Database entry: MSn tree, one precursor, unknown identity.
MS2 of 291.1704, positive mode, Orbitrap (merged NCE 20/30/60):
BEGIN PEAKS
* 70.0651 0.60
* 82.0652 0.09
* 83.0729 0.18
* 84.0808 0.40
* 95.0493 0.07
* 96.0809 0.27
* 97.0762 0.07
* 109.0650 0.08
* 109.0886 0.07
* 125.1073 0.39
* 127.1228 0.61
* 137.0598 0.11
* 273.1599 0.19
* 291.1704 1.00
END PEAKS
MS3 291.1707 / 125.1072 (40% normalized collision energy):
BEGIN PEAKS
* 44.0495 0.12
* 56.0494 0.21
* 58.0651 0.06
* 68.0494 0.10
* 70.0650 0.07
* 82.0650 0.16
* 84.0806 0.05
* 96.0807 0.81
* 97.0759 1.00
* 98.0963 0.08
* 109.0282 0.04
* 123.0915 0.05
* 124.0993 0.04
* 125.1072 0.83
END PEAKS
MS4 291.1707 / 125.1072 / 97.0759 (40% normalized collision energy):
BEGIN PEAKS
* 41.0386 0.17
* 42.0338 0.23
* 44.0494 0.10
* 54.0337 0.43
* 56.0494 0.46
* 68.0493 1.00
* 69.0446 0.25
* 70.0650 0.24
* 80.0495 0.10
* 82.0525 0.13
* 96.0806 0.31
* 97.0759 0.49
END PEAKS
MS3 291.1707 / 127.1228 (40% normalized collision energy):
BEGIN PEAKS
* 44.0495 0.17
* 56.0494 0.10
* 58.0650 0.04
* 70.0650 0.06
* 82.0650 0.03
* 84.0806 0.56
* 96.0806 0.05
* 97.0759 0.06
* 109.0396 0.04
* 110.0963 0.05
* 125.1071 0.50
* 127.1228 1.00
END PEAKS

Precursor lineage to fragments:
C16H23N2O3+, minus C9H10O3 gives C7H13N2+, minus C2H4 gives C5H9N2+
C16H23N2O3+, minus C9H8O3 gives C7H15N2+
Adduct: [M+H]+
Formula: C16H22N2O3
Smiles: COc1ccc(OCC(=O)N2CCN3CCCC3C2)cc1
